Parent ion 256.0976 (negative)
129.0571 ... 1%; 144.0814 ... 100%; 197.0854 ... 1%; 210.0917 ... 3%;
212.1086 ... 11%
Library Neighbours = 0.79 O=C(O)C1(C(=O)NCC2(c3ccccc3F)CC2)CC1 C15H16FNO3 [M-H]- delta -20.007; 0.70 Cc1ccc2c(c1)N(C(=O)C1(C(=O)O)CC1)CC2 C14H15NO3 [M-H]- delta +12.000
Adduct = [M-H]-
Neutral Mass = 257.1052
Formula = C15H15NO3
Smiles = C1(C(=O)O)(C(=O)N2CC3(CC3)c3ccccc32)CC1
Name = 1-({1',2'-dihydrospiro[cyclopropane-1,3'-indol]-1'-yl}carbonyl)cyclopropane-1-carboxylic acid
Instrument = Bruker timsTOF Pro 2
Collision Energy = 20 eV
Ccs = 223.7
